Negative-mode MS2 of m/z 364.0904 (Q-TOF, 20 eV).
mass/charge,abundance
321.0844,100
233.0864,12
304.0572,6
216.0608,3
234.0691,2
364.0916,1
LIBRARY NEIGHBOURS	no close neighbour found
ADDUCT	[M-H]-
NEUTRAL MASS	365.0980
FORMULA	C15H19N5O2S2
FRAGMENTS	321.0844 C14H17N4OS2-, 304.0572 C14H14N3OS2-
SMILES	CC(Sc1nc(N)c2c3c(sc2n1)CCCCC3)C(=O)NC(N)=O
